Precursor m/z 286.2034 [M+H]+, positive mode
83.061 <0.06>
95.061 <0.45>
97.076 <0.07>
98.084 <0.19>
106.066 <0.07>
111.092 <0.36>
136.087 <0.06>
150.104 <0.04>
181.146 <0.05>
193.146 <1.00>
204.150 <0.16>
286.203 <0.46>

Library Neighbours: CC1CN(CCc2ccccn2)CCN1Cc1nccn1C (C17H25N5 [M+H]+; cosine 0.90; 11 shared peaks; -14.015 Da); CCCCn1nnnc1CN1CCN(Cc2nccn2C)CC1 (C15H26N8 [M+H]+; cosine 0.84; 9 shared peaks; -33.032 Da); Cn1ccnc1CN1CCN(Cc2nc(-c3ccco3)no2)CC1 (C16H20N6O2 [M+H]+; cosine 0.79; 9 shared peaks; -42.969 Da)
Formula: C16H23N5
Precursor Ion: C16H24N5+
Smiles: Cn1ccnc1CN1CCN(CCc2ccccn2)CC1
Instrument: Bruker timsTOF Pro 2
Collision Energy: 20/40/60 eV combined
Ccs: 167.7
